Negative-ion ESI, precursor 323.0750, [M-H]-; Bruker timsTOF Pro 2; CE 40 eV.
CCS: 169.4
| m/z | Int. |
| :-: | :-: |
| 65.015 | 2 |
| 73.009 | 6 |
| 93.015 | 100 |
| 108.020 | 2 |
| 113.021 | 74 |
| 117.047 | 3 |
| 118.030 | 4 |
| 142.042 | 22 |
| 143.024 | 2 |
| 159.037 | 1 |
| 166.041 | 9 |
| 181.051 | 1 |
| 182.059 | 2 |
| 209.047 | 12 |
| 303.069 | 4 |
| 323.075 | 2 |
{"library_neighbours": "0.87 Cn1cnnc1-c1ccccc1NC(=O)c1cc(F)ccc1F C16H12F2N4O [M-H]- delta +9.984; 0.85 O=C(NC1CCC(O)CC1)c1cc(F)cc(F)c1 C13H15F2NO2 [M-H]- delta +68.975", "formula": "C17H10F2N4O", "fragments": "209.047 C11H5N4O-; 166.041 C10H4N3-; 113.021 C6H3F2-; 93.015 C6H2F-; 73.009 C6H-", "smiles": "N#Cc1ccc(-n2nccc2NC(=O)c2ccc(F)cc2F)cc1"}
